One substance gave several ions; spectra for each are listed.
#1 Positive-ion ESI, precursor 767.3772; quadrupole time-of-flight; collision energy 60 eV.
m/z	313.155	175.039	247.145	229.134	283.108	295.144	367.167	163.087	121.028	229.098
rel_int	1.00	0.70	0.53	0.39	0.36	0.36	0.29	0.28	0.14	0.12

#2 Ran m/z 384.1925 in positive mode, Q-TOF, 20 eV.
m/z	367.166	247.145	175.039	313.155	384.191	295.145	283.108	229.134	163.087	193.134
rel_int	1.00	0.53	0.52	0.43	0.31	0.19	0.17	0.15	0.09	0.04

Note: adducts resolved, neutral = 383.1850 from 767.3772 as [2M+H]+; 383.1852 from 384.1925 as [M+H]+.
Q: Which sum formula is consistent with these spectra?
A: C21H25N3O4
Q: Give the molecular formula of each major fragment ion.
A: from the [M+H]+ precursor, 367.166 C21H23N2O4+, 313.155 C18H21N2O3+, 295.145 C18H19N2O2+, 247.145 C14H19N2O2+, 175.039 C10H7O3+
Q: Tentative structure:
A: NC(=O)c1ccccc1OCCC(=O)Nc1ccc(NC2CCOCC2)cc1
